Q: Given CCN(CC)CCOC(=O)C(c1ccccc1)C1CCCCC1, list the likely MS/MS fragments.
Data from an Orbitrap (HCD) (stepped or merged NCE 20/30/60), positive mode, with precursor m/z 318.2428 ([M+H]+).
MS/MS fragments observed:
{"m_z": [318.2427,245.1533,173.1325,163.0753,118.1225,117.0697,105.0697,100.1119,95.0853,91.0540,83.0853,81.0696,72.0805,55.0540,44.0493],
 "int": [0.656,0.243,0.206,0.171,0.029,0.024,0.123,0.411,0.069,1.000,0.028,0.045,0.067,0.067,0.047],
 "ion": ["C20H32NO2+","C16H21O2+","C13H17+","C10H11O2+","C6H16NO+","C9H9+","C8H9+","C6H14N+","C7H11+","C7H7+","C6H11+","C6H9+","C4H10N+","C4H7+","C2H6N+"]}
